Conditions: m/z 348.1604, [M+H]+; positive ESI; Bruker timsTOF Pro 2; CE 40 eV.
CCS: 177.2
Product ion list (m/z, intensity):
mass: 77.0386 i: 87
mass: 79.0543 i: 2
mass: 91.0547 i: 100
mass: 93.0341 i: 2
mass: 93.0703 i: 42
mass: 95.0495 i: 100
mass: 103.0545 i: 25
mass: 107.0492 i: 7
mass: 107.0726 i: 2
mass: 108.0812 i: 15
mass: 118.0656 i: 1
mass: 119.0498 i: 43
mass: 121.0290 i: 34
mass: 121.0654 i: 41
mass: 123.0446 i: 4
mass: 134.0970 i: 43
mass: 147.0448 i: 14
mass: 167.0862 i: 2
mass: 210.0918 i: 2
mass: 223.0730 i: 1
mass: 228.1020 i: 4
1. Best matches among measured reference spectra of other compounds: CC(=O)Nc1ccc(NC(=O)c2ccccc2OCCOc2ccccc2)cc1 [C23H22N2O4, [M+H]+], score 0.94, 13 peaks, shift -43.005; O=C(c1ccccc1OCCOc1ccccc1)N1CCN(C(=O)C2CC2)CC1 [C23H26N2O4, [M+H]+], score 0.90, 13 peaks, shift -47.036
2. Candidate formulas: C22H21NO3 (+2.8 ppm), C12H27FNO7P (+6.4 ppm), C10H27FN5O3PS (-7.2 ppm); 56 CHNOPSFCl formulas within 10 ppm
3. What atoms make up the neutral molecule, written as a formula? C22H21NO3
4. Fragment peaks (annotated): 95.0495 C6H7O+, 91.0547 C7H7+, 77.0386 C6H5+
5. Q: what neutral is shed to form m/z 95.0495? C16H15NO2
6. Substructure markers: 77.0386 = phenyl
7. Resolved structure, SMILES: Cc1ccccc1NC(=O)c1ccccc1OCCOc1ccccc1
